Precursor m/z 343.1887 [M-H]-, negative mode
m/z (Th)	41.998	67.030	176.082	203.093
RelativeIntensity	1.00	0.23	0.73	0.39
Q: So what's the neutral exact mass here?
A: 344.1961
Q: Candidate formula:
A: C17H24N6O2
Q: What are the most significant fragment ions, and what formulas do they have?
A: 203.093 C10H11N4O-; 176.082 C9H10N3O-; 67.030 C3H3N2-; 41.998 CNO-
Q: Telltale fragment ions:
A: 41.998 = cyanate
Q: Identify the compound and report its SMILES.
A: [nH]1c(N2CCN(Cc3nc(C(C)C)no3)CC2)nc(C2CC2)cc1=O
Q: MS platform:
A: Orbitrap ID-X
Q: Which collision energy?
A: NCE 60
